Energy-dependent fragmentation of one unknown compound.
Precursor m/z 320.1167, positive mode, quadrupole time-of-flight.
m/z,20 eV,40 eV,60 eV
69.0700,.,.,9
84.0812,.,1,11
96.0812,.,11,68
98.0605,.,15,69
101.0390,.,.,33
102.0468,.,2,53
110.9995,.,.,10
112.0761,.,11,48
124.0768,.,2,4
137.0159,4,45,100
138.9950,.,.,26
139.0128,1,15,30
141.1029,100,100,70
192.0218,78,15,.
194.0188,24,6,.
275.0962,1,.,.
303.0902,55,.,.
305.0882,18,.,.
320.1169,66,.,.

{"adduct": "[M+H]+", "formula": "C16H18ClN3O2", "smiles": "NC(=O)C1CCN(Cc2ncc(-c3ccc(Cl)cc3)o2)CC1"}
